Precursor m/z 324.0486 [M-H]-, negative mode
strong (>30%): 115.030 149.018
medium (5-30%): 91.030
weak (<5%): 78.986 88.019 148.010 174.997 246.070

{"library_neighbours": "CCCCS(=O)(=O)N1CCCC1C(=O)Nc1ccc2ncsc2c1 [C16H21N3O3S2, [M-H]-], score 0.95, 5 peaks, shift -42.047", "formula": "C13H15N3O3S2", "fragments": "149.018 C7H5N2S-, 91.030 C5H3N2-", "groups": "amide; sulfonamide; benzene ring; pyrrolidine; thiazole", "smiles": "CS(=O)(=O)N1CCCC1C(=O)Nc1ccc2ncsc2c1", "instrument": "Bruker timsTOF Pro 2", "collision_energy": "60 eV", "ccs": "184.6"}
